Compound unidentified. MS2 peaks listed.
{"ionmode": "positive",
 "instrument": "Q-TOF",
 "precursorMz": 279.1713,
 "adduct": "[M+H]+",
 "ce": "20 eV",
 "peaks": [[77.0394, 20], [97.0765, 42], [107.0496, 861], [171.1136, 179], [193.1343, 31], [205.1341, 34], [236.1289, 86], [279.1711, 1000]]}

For [M+H]+ the neutral molecule weighs 279.1713 - 1.0073 = 278.1640.
The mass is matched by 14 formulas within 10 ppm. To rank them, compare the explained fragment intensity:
C15H22N2O3 +3.5 ppm, 98%
C9H23N6O2P +7.2 ppm, 24%
C8H19FN8O2 +9.1 ppm, 23%
C12H23FN2O4 -0.6 ppm, 18%
C12H26N2O3S -8.6 ppm, 18%
Given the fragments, C15H22N2O3 is the most plausible formula (+3.5 ppm; RDBE 6).
The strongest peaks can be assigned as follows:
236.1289 C13H18NO3+, loss of C2H5N
205.1341 C12H17N2O+, loss of C3H6O2 (methyl acetate or propionic acid)
193.1343 C11H17N2O+, loss of C4H6O2
171.1136 C8H15N2O2+, loss of C7H8O
107.0496 C7H7O+, loss of C8H16N2O2
97.0765 C5H9N2+, loss of C10H14O3
Putative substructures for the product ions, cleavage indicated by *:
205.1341 *C(=O)N1CCN(Cc2cccc(*)c2)CC1
193.1343 *N1CCN(Cc2cccc(O)c2)CC1
171.1136 *N1CCN(C(=O)COCC)CC1
107.0496 *Cc1cccc(O)c1
What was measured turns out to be C(=O)(COCC)N1CCN(Cc2cccc(O)c2)CC1, i.e. C15H22N2O3.
